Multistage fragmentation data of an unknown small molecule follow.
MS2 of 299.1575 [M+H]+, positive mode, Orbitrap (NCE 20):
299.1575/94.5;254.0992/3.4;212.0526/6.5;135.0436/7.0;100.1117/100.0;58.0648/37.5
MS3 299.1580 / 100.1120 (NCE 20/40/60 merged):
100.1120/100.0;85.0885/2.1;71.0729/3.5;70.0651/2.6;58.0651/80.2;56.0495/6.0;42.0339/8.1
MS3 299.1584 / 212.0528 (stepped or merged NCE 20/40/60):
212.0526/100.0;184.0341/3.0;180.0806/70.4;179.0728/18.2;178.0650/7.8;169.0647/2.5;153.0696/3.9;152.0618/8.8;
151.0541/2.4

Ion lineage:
C18H23N2S+, minus C12H9NS gives C6H14N+
C18H23N2S+, minus C5H13N gives C13H10NS+
{"formula": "C18H22N2S", "name": "trimeprazine", "smiles": "CC(CN(C)C)CN1c2ccccc2Sc2ccccc21"}
